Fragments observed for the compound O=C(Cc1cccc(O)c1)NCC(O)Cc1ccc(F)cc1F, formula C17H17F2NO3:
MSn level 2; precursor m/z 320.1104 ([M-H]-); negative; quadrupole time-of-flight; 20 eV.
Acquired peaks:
tall (>30%): 192.067
medium (5-30%): 84.009, 107.051, 127.037, 133.030, 166.067, 300.106, 302.100, 320.111
